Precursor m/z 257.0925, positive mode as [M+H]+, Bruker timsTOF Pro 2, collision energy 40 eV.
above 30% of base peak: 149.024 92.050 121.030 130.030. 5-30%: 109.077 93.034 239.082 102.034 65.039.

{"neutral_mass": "256.0848", "precursor_ion": "C14H13N2O3+", "fragments": "149.024 C8H5O3+; 121.030 C7H5O2+; 92.050 C6H6N+", "formula": "C14H12N2O3", "rdbe": "10", "groups": "carboxylic acid, amide, benzene ring, pyridine", "smiles": "N(C(=O)c1ccccc1C(=O)O)c1cccc(C)n1"}
